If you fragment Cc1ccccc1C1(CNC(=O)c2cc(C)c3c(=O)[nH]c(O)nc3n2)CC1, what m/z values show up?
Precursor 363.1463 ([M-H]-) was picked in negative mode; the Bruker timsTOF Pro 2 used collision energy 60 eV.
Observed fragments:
strong (>30%): 160.015 175.039
medium (5-30%): 89.015 105.046 116.038 133.041 176.046 189.055
weak (<5%): 145.065 146.035 148.027 174.031 188.045 300.114
Ion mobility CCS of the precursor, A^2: 192.2
